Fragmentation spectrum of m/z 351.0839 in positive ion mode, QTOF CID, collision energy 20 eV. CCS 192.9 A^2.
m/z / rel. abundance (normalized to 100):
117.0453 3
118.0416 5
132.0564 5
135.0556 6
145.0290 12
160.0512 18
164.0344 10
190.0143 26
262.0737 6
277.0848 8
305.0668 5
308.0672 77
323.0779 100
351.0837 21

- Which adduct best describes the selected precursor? [M+H]+
- Molecular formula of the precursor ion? C16H11N6O4+
- Propose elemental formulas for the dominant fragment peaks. 190.0143 C9H4NO4+; 164.0344 C8H6NO3+; 145.0290 C9H5O2+
- The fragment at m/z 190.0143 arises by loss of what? C7H7N5
- What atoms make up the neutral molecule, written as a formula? C16H10N6O4
- What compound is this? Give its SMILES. O=C(Nc1cccc(-c2nnn[nH]2)c1)c1cc2cc([N+](=O)[O-])ccc2o1
